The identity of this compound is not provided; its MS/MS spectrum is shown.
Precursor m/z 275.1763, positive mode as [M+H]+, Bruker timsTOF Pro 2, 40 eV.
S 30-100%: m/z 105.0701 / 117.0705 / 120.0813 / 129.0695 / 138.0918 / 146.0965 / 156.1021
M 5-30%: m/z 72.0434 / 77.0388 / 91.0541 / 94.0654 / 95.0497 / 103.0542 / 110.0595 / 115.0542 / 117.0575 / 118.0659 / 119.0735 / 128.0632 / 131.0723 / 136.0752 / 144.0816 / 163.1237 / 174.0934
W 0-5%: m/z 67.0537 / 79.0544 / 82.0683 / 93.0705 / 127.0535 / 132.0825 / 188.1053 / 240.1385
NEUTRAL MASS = 274.1681
FORMULA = C16H22N2O2
RDBE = 7
GROUPS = amide; alcohol; secondary amine; benzene ring; piperazine
SMILES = C(=O)(C(O)C1CCC1)N1CCNC(c2ccccc2)C1
